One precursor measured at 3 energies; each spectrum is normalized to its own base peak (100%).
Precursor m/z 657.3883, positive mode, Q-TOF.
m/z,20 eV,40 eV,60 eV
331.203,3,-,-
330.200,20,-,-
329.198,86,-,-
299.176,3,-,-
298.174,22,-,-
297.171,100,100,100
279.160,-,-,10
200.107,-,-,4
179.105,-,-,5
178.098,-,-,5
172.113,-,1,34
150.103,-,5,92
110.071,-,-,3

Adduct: [2M+H]+
Elemental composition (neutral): C18H24N4O2
SMILES: n1cc(N2CCCC(Nc3cccc(C(C)OC)c3)C2=O)cn1C
